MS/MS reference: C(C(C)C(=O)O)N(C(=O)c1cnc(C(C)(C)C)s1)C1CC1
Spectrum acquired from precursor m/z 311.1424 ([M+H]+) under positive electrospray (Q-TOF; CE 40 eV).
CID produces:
{"m_z": [168.0488, 140.0533, 142.0701, 311.1434, 141.0607, 83.9906, 114.0553, 154.0326, 86.0064, 225.1064, 111.9856, 127.0453, 209.0759, 126.0376, 186.0588, 197.0745, 210.0845, 268.0885, 195.0588, 198.0954], "h": [100, 66, 55, 43, 32, 23, 21, 19, 16, 16, 14, 14, 14, 11, 11, 10, 10, 8, 7, 5], "ion": ["C8H10NOS+", "C7H10NS+", "C7H12NS+", "C15H23N2O3S+", "C7H11NS+", "C3H2NS+", "C5H8NO2+", "C7H8NOS+", "C3H4NS+", "C11H17N2OS+", "C4H2NOS+", "C6H9NS+", "C10H13N2OS+", "C6H8NS+", "", "C9H13N2OS+", "C10H14N2OS+", "C12H16N2O3S+", "C9H11N2OS+", ""]}
CCS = 173.9
